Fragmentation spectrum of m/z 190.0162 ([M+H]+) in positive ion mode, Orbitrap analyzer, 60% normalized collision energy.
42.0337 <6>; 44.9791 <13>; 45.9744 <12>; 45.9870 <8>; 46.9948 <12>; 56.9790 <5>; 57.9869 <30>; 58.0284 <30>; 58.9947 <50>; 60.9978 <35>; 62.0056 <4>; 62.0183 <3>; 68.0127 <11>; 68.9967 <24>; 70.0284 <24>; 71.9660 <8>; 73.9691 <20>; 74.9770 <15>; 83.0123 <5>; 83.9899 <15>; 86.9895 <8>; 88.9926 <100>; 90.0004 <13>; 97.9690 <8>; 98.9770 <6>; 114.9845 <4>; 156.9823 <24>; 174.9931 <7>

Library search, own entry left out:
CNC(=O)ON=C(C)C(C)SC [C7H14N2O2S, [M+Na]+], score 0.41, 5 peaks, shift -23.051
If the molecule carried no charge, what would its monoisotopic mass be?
189.0096
Provide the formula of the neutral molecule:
C6H7NO4S
Functional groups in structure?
carboxylic acid, methoxy
Annotated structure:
COc1snc(OC)c1C(=O)O
